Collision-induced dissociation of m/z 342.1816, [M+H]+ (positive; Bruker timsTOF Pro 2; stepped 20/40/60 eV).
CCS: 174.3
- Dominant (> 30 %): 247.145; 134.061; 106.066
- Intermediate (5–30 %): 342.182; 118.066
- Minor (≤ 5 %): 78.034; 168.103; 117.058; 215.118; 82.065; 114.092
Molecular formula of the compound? C19H23N3O3
Looking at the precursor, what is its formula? C19H24N3O3+
Fragment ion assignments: 247.145 C14H19N2O2+, 134.061 C8H8NO+, 118.066 C8H8N+, 106.066 C7H8N+, 78.034 C5H4N+
Putative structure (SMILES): COC1CC(COc2cccnc2)N(C(=O)CCc2ccccn2)C1
